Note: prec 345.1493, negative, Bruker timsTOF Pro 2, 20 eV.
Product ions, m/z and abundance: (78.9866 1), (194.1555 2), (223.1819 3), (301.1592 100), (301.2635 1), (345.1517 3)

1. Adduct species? [M-H]-
2. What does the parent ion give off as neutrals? CO2 (carbon dioxide) to 301.1592
3. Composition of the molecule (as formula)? C15H26N2O5S
4. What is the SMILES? CS(=O)(=O)N1CCC(NC(=O)C2(C(=O)O)CCCCCC2)CC1
